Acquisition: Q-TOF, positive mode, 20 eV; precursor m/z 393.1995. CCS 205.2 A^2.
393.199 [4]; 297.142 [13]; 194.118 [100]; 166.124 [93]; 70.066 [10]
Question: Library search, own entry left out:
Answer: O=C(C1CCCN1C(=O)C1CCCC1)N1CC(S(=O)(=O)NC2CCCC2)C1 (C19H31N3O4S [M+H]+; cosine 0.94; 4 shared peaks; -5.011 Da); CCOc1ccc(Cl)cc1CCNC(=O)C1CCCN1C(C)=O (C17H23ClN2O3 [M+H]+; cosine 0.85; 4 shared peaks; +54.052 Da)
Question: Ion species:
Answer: [M+H]+
Question: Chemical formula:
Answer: C21H26F2N2O3
Question: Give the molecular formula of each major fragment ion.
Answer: 297.142 C15H19F2N2O2+, 70.066 C4H8N+
Question: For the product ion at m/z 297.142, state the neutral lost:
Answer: C6H8O
Question: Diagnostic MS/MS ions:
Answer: 70.066 = pyrrolinium (proline/pyrrolidine immonium)
Question: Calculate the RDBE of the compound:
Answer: 9
Question: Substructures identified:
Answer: amide; benzene ring; pyrrolidine
Question: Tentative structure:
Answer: O=C(NC1CC1c1ccc(OC(F)F)cc1)C1CCCN1C(=O)C1CCCC1
